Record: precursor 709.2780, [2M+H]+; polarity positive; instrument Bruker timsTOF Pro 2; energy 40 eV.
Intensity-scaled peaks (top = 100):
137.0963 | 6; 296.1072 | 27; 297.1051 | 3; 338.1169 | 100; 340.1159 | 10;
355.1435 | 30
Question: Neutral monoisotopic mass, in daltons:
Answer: 354.1362
Question: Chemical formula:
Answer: C15H22N4O4S
Question: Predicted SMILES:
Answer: NC(=O)CC(NC(=O)c1ccnc(S(N)(=O)=O)c1)C1CCCCC1
